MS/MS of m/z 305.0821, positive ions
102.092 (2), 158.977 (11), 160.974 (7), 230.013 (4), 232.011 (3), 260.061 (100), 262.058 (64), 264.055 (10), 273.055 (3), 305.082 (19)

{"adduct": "[M+H]+", "candidate_formulas": "C13H18Cl2N2O2 (+1.0 ppm), C9H19ClFN2O4P (-2.2 ppm), C9H16ClF3N4S (+3.9 ppm), C13H21O2PS2 (+9.1 ppm); 68 CHNOPSFCl formulas within 10 ppm", "formula": "C13H18Cl2N2O2", "fragments": "260.061 C12H16Cl2NO+, 230.013 C10H10Cl2NO+, 158.977 C7H5Cl2+", "smiles": "O(C)CCN(Cc1cc(Cl)ccc1Cl)C(C)C(N)=O", "instrument": "Bruker timsTOF Pro 2", "collision_energy": "20 eV", "ccs": "163.1"}
